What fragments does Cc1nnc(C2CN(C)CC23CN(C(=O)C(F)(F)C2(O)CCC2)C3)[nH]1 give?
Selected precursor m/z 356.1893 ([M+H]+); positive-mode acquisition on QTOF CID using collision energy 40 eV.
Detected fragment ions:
**SMALL (up to 5%)** 147.0787
**MEDIUM (5 to 30%)** 80.0501, 107.0613, 108.0814, 136.0881, 146.0720, 160.0873, 163.0983, 175.0988, 177.1147, 191.0935, 191.1301, 285.1171, 299.1325, 313.1484, 328.1587
**LARGE (over 30%)** 134.0719, 148.0877, 179.1298, 356.1900
CCS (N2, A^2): 189.8
